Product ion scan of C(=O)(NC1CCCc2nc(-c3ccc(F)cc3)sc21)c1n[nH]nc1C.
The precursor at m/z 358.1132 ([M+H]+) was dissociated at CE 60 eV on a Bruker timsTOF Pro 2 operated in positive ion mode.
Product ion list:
232.0594 | 1.00; 139.0021 | 0.29; 122.0409 | 0.24; 247.0344 | 0.15; 275.0658 | 0.12; 218.0434 | 0.12; 111.0273 | 0.11; 230.0441 | 0.08; 193.0362 | 0.04; 219.0424 | 0.04; 77.0392 | 0.03; 198.0720 | 0.03; 231.0419 | 0.02; 207.0519 | 0.02; 206.0438 | 0.02; 247.0706 | 0.02
